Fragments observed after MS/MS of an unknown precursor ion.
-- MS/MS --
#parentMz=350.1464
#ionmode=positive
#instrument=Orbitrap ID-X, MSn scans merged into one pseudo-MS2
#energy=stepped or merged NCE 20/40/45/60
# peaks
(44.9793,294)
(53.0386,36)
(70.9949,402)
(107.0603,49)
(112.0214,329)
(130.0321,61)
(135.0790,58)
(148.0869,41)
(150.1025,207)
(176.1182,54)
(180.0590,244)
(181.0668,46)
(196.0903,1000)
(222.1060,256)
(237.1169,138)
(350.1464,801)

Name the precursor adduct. [M+H]+. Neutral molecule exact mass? 349.1395. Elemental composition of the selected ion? C16H24N5S2+. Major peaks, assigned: 237.1169 C11H17N4S+; 222.1060 C11H16N3S+; 196.0903 C9H14N3S+; 180.0590 C8H10N3S+; 150.1025 C8H12N3+; 135.0790 C7H9N3+; 112.0214 C5H6NS+; 44.9793 CHS+. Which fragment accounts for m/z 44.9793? CHS+. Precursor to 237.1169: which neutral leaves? C5H7NS. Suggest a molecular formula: C16H23N5S2. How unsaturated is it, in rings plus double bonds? 8. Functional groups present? tertiary amine; thioether; piperazine; thiazole; pyrimidine. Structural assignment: c1sc(C)nc1CN1CCN(c2cc(CC)nc(SC)n2)CC1. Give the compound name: 4-ethyl-6-{4-[(2-methyl-1,3-thiazol-4-yl)methyl]piperazin-1-yl}-2-(methylsulfanyl)pyrimidine.
